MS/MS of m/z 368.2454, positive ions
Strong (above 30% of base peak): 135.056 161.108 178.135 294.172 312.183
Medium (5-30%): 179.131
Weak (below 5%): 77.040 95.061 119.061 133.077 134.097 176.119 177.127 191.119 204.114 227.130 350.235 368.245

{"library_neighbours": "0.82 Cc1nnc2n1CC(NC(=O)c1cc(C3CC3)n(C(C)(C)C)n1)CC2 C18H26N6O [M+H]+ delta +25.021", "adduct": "[M+H]+", "neutral_mass": "367.2372", "candidate_formulas": "C21H29N5O (+2.5 ppm), C17H34FNO6 (+3.0 ppm), C16H35FN3O3P (-5.1 ppm), C17H35ClFN3O2 (-5.6 ppm), C18H33N5OS (-6.7 ppm); 23 CHNOPSFCl formulas within 10 ppm", "formula": "C21H29N5O", "precursor_ion": "C21H30N5O+", "neutral_losses": "C4H8 (butene) to 312.183", "groups": "amide; pyridine; piperidine; pyrazole", "smiles": "c1nc(NC(=O)c2cc(C3CC3)n(C(C)(C)C)n2)ccc1N1CCCCC1", "instrument": "Bruker timsTOF Pro 2", "collision_energy": "40 eV", "ccs": "202.2"}
